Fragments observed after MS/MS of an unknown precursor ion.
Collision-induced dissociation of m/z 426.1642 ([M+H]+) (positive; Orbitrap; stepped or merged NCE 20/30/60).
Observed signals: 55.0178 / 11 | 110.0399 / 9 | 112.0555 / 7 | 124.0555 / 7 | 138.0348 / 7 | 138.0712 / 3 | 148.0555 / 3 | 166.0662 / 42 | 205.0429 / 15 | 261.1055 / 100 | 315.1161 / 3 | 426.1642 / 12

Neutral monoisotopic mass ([M+H]+): 426.1642 - 1.0073 = 425.1569 Da
Mass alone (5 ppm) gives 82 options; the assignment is C23H24FN3O2S, error -0.9 ppm, RDBE 13.
Explaining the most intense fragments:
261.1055 C14H17N2OS+, loss of C9H8FNO
205.0429 C10H9N2OS+, loss of C13H16FNO
166.0662 C9H9FNO+, loss of C14H16N2OS
138.0348 C7H5FNO+, loss of C16H20N2OS
124.0555 C7H7FN+, loss of C16H18N2O2S
110.0399 C6H5FN+, loss of C17H20N2O2S
55.0178 C3H3O+, loss of C20H22FN3OS
The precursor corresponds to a C23H24FN3O2S species with structure CCc1c(C#N)c(SCCC(=O)Nc2ccc(F)cc2)nc2c1C(=O)CC(C)(C)C2.
